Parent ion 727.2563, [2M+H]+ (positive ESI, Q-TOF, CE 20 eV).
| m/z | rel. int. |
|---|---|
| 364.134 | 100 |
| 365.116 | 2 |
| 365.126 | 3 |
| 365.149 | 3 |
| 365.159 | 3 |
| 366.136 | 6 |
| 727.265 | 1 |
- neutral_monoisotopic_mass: 363.1253
- What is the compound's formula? C17H21N3O4S
